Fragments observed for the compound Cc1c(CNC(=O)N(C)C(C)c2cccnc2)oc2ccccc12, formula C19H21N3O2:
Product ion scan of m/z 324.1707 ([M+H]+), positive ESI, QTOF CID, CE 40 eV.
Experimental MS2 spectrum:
80.050 183 C5H6N+
106.066 355 C7H8N+
108.081 373 C7H10N+
115.054 42 C9H7+
117.071 47 C9H9+
120.081 28 C8H10N+
121.077 30 C7H9N2+
135.093 65 C8H11N2+
137.108 75 C8H13N2+
145.065 999 C10H9O+
163.086 40 C9H11N2O+
180.114 44 C9H14N3O+
CCS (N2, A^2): 167.0
